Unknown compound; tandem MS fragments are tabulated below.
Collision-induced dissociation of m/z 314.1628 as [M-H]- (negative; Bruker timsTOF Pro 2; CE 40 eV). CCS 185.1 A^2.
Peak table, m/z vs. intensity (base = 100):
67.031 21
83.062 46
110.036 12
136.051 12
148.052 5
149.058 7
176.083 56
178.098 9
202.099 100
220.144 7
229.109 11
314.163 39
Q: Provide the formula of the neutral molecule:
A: C16H21N5O2
Q: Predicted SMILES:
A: CC(C)c1noc(C23CCCC2CN(C(=O)c2cnc[nH]2)C3)n1
